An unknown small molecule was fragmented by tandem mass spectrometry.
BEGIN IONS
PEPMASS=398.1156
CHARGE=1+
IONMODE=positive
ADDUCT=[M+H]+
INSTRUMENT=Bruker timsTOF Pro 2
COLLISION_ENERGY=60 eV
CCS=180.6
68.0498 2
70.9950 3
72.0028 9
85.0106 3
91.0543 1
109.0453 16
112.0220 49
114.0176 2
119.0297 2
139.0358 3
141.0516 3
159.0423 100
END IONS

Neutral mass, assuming [M+H]+: 398.1156 - 1.0073 = 397.1083 Da.
10 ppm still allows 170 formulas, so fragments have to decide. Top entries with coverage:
C15H19F4N3O3S 0.0 ppm, 100%
C13H16FN9O3S +0.6 ppm, 100%
C11H18F3N9S2 +1.1 ppm, 100%
C10H17F2N9O4S -2.3 ppm, 100%
C18H18F3N3O2S +2.9 ppm, 100%
Explained-intensity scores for C18H18F3N3O2S and C11H18F3N9S2 are indistinguishable; the molecular formula is C18H18F3N3O2S (+2.9 ppm, RDBE 10).
How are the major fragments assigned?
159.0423 C8H6F3+, loss of C10H13N3O2S
112.0220 C5H6NS+, loss of C13H13F3N2O2
109.0453 C7H6F+, loss of C11H13F2N3O2S
Suggested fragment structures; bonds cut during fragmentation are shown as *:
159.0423 *Cc1cccc(C(F)(F)F)c1
112.0220 *Cc1nc(C)cs1
We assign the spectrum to N-[(4-methyl-1,3-thiazol-2-yl)methyl]-5-oxo-1-{[3-(trifluoromethyl)phenyl]methyl}pyrrolidine-3-carboxamide, formula C18H18F3N3O2S, SMILES Cc1csc(CNC(=O)C2CC(=O)N(Cc3cccc(C(F)(F)F)c3)C2)n1.
